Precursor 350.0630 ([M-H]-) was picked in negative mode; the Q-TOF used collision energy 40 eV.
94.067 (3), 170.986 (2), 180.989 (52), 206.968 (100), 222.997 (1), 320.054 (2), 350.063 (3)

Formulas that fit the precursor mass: C11H21F3NO2PS2 (-0.2 ppm), C8H20ClFN5O3PS (+1.6 ppm), C17H18ClNO3S (+1.9 ppm), C14H17F3NO2PS (+9.4 ppm); 108 CHNOPSFCl formulas within 10 ppm. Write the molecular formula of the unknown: C17H18ClNO3S. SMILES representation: O=C(Cc1csc2ccc(Cl)cc12)N1CCOCC12CCOC2.
